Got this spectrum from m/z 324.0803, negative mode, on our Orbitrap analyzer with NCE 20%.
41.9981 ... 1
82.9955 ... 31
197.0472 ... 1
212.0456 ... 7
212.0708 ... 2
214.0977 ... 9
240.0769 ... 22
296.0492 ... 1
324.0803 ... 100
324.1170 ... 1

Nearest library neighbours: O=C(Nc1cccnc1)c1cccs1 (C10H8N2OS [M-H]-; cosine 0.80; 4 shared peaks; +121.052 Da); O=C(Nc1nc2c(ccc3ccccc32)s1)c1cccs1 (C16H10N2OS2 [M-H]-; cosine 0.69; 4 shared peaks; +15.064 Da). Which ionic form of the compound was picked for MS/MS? [M-H]-. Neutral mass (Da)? 325.0885. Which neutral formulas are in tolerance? C7H19ClF2N5O3P (-1.9 ppm), C17H15N3O2S (-2.8 ppm), C10H20N3O5PS (+4.5 ppm); 36 CHNOPSFCl formulas within 5 ppm. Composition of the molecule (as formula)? C17H15N3O2S. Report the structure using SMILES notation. CCOc1ccc(-c2cccc(NC(=O)c3cccs3)c2)nn1.
